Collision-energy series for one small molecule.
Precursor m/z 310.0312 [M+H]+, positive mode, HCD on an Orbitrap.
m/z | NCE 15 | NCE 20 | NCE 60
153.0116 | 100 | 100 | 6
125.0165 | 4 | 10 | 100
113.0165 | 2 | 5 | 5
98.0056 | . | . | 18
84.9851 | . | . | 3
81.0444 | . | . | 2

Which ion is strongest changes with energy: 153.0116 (C6H5N2OS+) at the low end, 125.0165 (C5H5N2S+) at the high end.
{"formula": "C12H11N3O3S2", "smiles": "COC(=O)c1sccc1NC(=O)CSc1ncccn1", "name": "methyl 3-{[(2-pyrimidinylsulfanyl)acetyl]amino}-2-thiophenecarboxylate"}
